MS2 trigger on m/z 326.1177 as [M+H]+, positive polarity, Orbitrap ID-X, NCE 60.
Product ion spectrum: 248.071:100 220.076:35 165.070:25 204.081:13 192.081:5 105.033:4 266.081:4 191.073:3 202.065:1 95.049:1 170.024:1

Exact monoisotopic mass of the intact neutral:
325.1103
What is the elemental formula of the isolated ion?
C22H16NO2+
Deduce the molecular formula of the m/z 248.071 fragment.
C16H10NO2+
Which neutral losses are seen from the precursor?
C6H6 (benzene) to 248.071
Which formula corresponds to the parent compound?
C22H15NO2
List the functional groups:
ketone; benzene ring; pyridine
Tentative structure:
O=C(c1ccccc1)c1c(-c2ccccc2)[nH]c2ccccc2c1=O
